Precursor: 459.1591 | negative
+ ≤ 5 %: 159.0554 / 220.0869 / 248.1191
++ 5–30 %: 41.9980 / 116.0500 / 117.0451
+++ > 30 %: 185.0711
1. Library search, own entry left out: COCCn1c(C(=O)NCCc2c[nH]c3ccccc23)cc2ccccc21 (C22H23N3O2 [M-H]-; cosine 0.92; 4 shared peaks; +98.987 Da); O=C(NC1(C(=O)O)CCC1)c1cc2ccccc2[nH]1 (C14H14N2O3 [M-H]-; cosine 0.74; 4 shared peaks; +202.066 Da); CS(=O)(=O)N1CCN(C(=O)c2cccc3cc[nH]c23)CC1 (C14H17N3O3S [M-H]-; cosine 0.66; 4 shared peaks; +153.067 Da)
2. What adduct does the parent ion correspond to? [M+Cl]-
3. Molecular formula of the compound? C26H24N4O2
4. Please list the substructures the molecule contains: amide; methoxy; benzene ring; indole; imidazole
5. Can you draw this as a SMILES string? COCCn1c(C(=O)NC(c2ccccc2)c2nc3ccccc3[nH]2)cc2ccccc21
6. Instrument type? Orbitrap ID-X
7. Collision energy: NCE 60
